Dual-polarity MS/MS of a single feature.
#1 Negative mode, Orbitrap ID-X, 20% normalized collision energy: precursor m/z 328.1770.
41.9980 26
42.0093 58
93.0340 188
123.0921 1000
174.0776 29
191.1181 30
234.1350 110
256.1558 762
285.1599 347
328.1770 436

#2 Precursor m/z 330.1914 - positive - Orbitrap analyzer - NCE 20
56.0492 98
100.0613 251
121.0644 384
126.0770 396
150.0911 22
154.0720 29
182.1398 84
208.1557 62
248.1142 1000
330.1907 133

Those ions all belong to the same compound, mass 329.1843 from 328.1770 as [M-H]-; 329.1841 from 330.1914 as [M+H]+.
FORMULA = C17H23N5O2
FRAGMENTS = from the [M-H]- precursor, 256.1558 C14H18N5-, 234.1350 C11H16N5O-, 93.0340 C6H5O-
SMILES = CC(Oc1ccccc1)C(=O)NCc1nnnn1C1CCCCC1
